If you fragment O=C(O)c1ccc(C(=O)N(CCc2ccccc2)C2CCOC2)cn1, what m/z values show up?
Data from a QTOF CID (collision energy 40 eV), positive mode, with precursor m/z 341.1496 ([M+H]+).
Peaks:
105.0216 3 C6H3NO+
105.0704 45 C8H9+
106.0280 2 C6H4NO+
136.0636 3 C7H8N2O+
141.0706 13 C11H9+
142.0487 4
148.0769 4 C9H10NO+
167.0732 33 C12H9N+
168.0811 100 C12H10N+
176.0947 2 C10H12N2O+
196.0763 88
198.0919 12 C13H12NO+
218.1179 9 C13H16NO2+
226.1100 2
Ion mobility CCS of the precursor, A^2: 178.3
